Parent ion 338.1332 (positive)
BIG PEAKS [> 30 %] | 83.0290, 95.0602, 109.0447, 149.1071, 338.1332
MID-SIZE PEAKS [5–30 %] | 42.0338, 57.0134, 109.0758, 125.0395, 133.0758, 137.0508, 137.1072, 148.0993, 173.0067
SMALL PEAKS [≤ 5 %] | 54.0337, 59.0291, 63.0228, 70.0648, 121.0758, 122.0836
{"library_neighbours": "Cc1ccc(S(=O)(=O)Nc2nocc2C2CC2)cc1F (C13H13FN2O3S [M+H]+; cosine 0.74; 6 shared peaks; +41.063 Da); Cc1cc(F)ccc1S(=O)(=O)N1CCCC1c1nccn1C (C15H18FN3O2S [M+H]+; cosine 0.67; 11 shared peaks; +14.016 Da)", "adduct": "[M+H]+", "formula": "C16H20FN3O2S", "fragments": "173.0067 C7H6FO2S+, 149.1071 C9H13N2+, 137.1072 C8H13N2+, 109.0447 C7H6F+, 95.0602 C5H7N2+", "diagnostic_ions": "109.0447 = fluorobenzyl", "groups": "sulfonamide, benzene ring, piperidine, pyrazole, aryl fluoride", "smiles": "Cc1cc(F)ccc1S(=O)(=O)N1CCCC(c2cnn(C)c2)C1", "instrument": "Orbitrap ID-X, MSn scans merged into one pseudo-MS2", "collision_energy": "merged NCE 20/40/45/60"}
